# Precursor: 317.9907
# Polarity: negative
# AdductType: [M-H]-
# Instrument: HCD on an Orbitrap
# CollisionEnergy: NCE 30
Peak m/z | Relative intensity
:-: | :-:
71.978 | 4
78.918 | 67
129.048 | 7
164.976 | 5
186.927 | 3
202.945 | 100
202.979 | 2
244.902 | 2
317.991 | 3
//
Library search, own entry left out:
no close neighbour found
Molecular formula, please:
C10H14BrN3O2S
What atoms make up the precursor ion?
C10H13BrN3O2S-
Annotate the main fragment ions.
202.945 C5H4BrN2O2-, 164.976 C6HN2O2S-, 129.048 C5H9N2S-, 78.918 Br-, 71.978 CN2S-
2D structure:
CC(C)CNC(=S)NNC(=O)c1ccc(Br)o1
